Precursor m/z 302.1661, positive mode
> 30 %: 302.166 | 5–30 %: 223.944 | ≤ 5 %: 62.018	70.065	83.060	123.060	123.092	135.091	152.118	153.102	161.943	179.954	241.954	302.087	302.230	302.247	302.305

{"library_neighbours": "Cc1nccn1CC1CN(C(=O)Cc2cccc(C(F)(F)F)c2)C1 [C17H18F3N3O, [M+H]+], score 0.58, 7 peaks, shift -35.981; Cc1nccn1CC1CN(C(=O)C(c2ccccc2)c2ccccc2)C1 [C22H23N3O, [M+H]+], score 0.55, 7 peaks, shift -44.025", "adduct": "[M+H]+", "formula": "C17H20FN3O", "precursor_ion": "C17H21FN3O+", "rdbe": "9", "smiles": "Cc1nccn1CC1CN(C(=O)CCc2ccccc2F)C1", "instrument": "Orbitrap ID-X", "collision_energy": "20% (normalized)"}
